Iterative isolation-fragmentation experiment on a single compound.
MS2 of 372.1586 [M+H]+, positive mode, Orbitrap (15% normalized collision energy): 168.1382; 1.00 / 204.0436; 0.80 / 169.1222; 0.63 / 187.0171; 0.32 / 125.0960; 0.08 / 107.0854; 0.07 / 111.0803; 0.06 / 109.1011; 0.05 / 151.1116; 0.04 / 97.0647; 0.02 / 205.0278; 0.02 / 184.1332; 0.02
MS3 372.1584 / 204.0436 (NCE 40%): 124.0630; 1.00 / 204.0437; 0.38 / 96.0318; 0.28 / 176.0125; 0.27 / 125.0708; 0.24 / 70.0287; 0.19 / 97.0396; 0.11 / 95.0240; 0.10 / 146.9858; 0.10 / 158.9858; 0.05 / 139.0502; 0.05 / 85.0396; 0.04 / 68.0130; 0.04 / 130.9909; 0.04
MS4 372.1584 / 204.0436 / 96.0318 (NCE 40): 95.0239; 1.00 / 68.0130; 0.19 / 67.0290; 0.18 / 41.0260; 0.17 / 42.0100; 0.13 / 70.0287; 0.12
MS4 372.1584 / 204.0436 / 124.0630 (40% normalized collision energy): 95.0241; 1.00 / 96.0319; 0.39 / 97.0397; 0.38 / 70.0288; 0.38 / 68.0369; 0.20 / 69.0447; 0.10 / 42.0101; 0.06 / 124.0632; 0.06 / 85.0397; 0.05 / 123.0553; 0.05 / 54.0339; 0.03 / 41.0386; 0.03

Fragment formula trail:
C16H26N3O5S+, minus C10H16O2 gives C6H10N3O3S+, minus C2H6NO2S gives C4H4N2O+
C16H26N3O5S+, minus C10H16O2 gives C6H10N3O3S+, minus H2NO2S gives C6H8N2O+
Molecular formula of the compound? C16H25N3O5S
What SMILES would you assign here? CC(C)C1CC(CC(=O)NS(=O)(=O)c2cnn3c2OCCC3)CCO1
